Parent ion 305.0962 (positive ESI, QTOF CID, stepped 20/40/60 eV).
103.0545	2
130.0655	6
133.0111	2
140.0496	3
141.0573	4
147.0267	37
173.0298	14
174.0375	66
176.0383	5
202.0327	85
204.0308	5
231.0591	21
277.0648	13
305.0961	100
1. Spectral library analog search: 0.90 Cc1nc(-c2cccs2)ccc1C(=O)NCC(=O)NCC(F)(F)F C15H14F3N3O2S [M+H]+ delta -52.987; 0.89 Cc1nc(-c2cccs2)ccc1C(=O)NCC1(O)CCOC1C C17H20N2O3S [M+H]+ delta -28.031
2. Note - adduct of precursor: [M+H]+
3. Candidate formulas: C10H19F3N2OS2 (-0.5 ppm), C15H13F5O (+0.9 ppm), C15H16N2O3S (+2.5 ppm), C12H20ClF3OS (+4.5 ppm), C9H19Cl2FN4O2 (+6.6 ppm); 59 CHNOPSFCl formulas within 10 ppm
4. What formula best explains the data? C15H16N2O3S
5. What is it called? ethyl 2-{[2-methyl-6-(thiophen-2-yl)pyridin-3-yl]formamido}acetate
6. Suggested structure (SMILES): CCOC(=O)CNC(=O)c1ccc(-c2cccs2)nc1C
